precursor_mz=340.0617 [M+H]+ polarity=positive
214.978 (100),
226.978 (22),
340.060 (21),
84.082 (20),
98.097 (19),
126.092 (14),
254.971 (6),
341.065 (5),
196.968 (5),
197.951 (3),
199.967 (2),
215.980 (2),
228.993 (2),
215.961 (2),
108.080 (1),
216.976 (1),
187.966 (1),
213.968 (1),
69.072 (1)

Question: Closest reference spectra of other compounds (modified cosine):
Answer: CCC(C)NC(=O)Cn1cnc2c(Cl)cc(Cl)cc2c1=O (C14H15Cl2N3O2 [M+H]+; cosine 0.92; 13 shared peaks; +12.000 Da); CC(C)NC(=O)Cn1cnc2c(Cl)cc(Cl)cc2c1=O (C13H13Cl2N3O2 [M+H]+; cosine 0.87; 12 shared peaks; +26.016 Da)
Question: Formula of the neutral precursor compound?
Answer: C15H15Cl2N3O2
Question: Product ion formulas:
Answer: 254.971 C10H5Cl2N2O2+, 226.978 C9H5Cl2N2O+, 214.978 C8H5Cl2N2O+, 197.951 C8H2Cl2NO+, 196.968 C8H3Cl2N2+, 126.092 C7H12NO+, 98.097 C6H12N+, 84.082 C5H10N+
Question: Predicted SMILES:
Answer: c1(Cl)cc(Cl)c2ncn(CC(=O)NC3CCCC3)c(=O)c2c1
Question: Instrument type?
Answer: Bruker timsTOF Pro 2
Question: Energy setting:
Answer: 40 eV
Question: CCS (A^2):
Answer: 180.8
